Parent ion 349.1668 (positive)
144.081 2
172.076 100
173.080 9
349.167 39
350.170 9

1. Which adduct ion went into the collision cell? [M+H]+
2. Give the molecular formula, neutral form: C20H20N4O2
3. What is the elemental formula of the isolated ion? C20H21N4O2+
4. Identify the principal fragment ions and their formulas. 172.076 C11H10NO+
5. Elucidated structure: c1cccc2c1cc(Cn1nc(CC)c(CC)c(C#N)c1=O)c(=O)n2C
6. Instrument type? Bruker timsTOF Pro 2
7. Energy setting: 20 eV
8. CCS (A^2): 185.5
